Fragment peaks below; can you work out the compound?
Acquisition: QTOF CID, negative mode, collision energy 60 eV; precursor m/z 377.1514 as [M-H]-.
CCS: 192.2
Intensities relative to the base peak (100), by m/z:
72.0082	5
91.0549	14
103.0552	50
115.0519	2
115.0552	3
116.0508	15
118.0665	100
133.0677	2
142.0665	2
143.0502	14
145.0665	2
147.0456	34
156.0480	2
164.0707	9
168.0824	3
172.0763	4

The [M-H]- assignment implies a neutral mass of 377.1514 + 1.0073 = 378.1587 Da.
Filtering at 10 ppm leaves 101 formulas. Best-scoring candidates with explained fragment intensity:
C15H22N8O2S +0.1 ppm, 100%
C19H23FN2O5 -1.1 ppm, 100%
C22H22N2O4 +1.9 ppm, 99%
Tie-break: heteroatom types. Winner C22H22N2O4 (+1.9 ppm, RDBE 13); runner-up C15H22N8O2S needs more element kinds.
Candidate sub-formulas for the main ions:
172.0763 C11H10NO-, loss of C11H11NO3
164.0707 C9H10NO2-, loss of C13H11NO2
147.0456 C9H7O2-, loss of C13H14N2O2
143.0502 C10H7O-, loss of C12H14N2O3
118.0665 C8H8N-, loss of C14H13NO4
116.0508 C8H6N-, loss of C14H15NO4
103.0552 C8H7-, loss of C14H14N2O4
91.0549 C7H7-, loss of C15H14N2O4
72.0082 C2H2NO2-, loss of C20H19NO2
The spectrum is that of 2-[2-(2-acetyl-1,2-dihydroisoquinolin-1-yl)acetamido]-3-phenylpropanoic acid, C22H22N2O4, SMILES CC(=O)N1C=Cc2ccccc2C1CC(=O)NC(Cc1ccccc1)C(=O)O.
